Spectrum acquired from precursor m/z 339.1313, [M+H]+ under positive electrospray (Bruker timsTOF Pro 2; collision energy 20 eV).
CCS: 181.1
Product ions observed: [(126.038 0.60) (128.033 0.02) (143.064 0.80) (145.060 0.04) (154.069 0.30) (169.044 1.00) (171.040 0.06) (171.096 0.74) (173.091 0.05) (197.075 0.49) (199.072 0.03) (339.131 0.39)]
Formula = C15H22N4OS2
Groups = urea; thiazole
Smiles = Cc1nc(CNC(=O)NCc2csc(C(C)(C)C)n2)sc1C
Name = 1-[(2-tert-butyl-1,3-thiazol-4-yl)methyl]-3-[(4,5-dimethyl-1,3-thiazol-2-yl)methyl]urea
